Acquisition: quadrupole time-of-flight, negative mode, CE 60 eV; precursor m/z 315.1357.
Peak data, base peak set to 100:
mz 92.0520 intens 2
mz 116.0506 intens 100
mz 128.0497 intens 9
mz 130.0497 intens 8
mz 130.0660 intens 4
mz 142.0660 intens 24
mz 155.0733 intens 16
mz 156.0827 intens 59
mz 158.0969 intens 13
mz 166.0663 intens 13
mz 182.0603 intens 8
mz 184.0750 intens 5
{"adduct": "[M-H]-", "neutral_mass": "316.1423", "precursor_ion": "C17H19N2O4-", "fragments": "156.0827 C11H10N-, 142.0660 C10H8N-, 116.0506 C8H6N-", "formula": "C17H20N2O4", "rdbe": "9", "groups": "carboxylic acid; amide; benzene ring; indole; morpholine", "smiles": "C1CN(C(=O)CCCc2c[nH]c3ccccc23)C(C(=O)O)CO1"}
